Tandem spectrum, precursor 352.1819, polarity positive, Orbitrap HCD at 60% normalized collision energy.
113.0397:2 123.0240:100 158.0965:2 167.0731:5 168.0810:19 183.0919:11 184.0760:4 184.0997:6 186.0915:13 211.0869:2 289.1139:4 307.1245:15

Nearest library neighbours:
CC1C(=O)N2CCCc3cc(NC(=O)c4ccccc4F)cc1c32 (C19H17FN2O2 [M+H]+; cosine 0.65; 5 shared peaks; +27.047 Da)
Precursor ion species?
[M+H]+
What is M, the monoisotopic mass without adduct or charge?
351.1747
Which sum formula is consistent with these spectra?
C21H22FN3O
Compound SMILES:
CN(C)C1CCc2[nH]c3ccc(NC(=O)c4ccc(F)cc4)cc3c2C1
